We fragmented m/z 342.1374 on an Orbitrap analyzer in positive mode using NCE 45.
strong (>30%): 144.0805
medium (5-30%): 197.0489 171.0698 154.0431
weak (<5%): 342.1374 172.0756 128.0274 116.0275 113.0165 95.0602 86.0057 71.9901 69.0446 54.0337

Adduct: [M+H]+
Formula: C17H19N5OS
Smiles: Cc1nnc(N2CC(NC(=O)Cc3cn(C)c4ccccc34)C2)s1
